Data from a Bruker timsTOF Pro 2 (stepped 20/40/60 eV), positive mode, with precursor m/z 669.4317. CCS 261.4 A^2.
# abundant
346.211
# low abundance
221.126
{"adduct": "[2M+Na]+", "formula": "C17H29N3O3", "smiles": "O=C(NCC1CCCC1)N1CCCC(C(=O)N2CCOCC2)C1"}
